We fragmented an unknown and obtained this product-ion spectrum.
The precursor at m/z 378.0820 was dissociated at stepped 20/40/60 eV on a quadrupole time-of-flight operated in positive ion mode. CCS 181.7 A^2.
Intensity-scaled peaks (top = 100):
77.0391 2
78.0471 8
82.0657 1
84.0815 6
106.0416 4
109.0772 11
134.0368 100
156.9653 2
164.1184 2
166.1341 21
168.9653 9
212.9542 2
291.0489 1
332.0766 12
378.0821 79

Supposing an [M+H]+ ion, M works out to 378.0820 - 1.0073 = 377.0747 Da.
Allowing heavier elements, C17H20BrN3O2 fits at +2.2 ppm (RDBE 9).
Identify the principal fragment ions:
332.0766 C16H19BrN3+, loss of formic acid (or H2O + CO) (CH2O2)
168.9653 C7H6Br+, loss of C10H15N3O2
166.1341 C9H16N3+, loss of C8H5BrO2
109.0772 C6H9N2+, loss of C11H12BrNO2
84.0815 C5H10N+, loss of C12H11BrN2O2; tetrahydropyridinium (piperidine type)
78.0471 C6H6+, loss of C11H15BrN3O2
This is 2-(2-bromophenyl)-2-[4-(1-methyl-1H-pyrazol-5-yl)piperidin-1-yl]acetic acid (C17H20BrN3O2): Cn1nccc1C1CCN(C(C(=O)O)c2ccccc2Br)CC1
